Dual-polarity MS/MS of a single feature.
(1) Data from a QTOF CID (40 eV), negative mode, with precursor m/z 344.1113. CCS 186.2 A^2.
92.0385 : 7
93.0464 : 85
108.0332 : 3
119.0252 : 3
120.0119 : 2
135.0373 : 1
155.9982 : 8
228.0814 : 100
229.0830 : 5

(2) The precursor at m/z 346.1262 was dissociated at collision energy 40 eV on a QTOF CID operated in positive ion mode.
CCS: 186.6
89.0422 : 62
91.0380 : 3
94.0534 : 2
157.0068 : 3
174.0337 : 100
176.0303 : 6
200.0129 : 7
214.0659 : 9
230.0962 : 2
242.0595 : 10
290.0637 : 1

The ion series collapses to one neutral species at 345.1186 from 344.1113 as [M-H]-; 345.1189 from 346.1262 as [M+H]+.
Formula: C14H23N3O3S2
Fragments: from the [M+H]+ precursor, 242.0595 C9H12N3O3S+, 214.0659 C8H12N3O2S+, 89.0422 C4H9S+
Smiles: CCC(SC)C(=O)Nc1ccc(S(=O)(=O)NC(C)(C)C)cn1
